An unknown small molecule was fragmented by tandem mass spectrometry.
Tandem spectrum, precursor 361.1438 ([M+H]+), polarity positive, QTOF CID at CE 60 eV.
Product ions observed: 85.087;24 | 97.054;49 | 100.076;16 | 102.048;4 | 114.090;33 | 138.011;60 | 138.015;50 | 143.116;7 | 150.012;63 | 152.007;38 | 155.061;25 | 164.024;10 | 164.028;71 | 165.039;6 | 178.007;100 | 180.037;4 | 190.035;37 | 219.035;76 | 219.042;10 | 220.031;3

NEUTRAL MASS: 360.1353
FRAGMENTS: 114.090 C6H12NO+; 100.076 C5H10NO+; 85.087 C5H11N+
DIAGNOSTIC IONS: 100.076 = methylene-morpholinium
FORMULA: C18H21ClN4O2
GROUPS: amide; tertiary amine; benzene ring; morpholine; pyrrolidine; imidazole; aryl chloride
SMILES: Cc1[nH]c(-c2cccc(Cl)c2)nc1C(=O)N1CC2OCCN(C)C2C1
